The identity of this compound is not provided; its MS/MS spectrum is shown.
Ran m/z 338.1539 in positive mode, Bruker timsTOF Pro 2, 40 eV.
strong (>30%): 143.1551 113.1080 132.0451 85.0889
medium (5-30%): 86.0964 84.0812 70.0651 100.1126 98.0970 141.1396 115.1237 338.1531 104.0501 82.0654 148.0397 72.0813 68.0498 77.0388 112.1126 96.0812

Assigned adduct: [M+H]+. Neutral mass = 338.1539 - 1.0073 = 337.1466 Da.
Of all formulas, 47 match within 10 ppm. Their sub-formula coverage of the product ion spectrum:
C16H21ClFN5 -1.0 ppm, 82%
C16H23N3O3S +1.8 ppm, 89%
C16H20FN3O4 +8.4 ppm, 89%
Both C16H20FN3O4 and C16H23N3O3S rationalize the MS/MS pattern to the same extent, and the correct formula is C16H23N3O3S (+1.8 ppm, RDBE 7).
Given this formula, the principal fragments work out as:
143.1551 C8H19N2+, loss of C8H5NO3S
132.0451 C8H6NO+, loss of C8H18N2O2S
113.1080 C6H13N2+, loss of C10H11NO3S
100.1126 C6H14N+, loss of C10H10N2O3S
98.0970 C6H12N+, loss of C10H12N2O3S
86.0964 C5H12N+, loss of C11H12N2O3S
85.0889 C5H11N+, loss of C11H13N2O3S
84.0812 C5H10N+, loss of C11H14N2O3S
70.0651 C4H8N+, loss of C12H16N2O3S
Correct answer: CCCN1CCCN(S(=O)(=O)Cc2noc3ccccc23)CC1 with formula C16H23N3O3S
